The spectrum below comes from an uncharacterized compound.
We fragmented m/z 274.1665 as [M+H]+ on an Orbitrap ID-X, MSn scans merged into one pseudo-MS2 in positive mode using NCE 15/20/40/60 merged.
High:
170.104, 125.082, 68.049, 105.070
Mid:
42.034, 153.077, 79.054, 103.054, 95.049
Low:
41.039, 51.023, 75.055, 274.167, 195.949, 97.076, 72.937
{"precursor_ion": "C14H20N5O+", "fragments": "170.104 C6H12N5O+; 125.082 C5H9N4+; 105.070 C8H9+", "formula": "C14H19N5O", "groups": "amide, tertiary amine, benzene ring", "smiles": "CC(c1ccccc1)N(CC(N)=O)Cc1cn(C)nn1"}
